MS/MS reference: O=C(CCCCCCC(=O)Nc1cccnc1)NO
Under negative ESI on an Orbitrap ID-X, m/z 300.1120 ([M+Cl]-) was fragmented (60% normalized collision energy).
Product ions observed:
high, 30-100%: 41.998 [CNO-] 93.045 [C5H5N2-] | mid, 5-30%: 111.081 [C7H11O-] 212.084 | low, 0-5%: 83.050 [C5H7O-] 96.045 [C5H6NO-] 133.040 [C7H5N2O-] 211.076
